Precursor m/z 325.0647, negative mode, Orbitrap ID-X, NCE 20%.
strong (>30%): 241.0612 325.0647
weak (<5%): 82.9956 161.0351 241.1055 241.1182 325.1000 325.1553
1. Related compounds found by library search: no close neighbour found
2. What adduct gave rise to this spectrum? [M-H]-
3. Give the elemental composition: C17H14N2O3S
4. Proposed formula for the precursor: C17H13N2O3S-
5. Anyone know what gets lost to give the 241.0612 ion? C4H4S
6. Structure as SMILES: O=C(NCc1ccco1)c1cccc(NC(=O)c2cccs2)c1
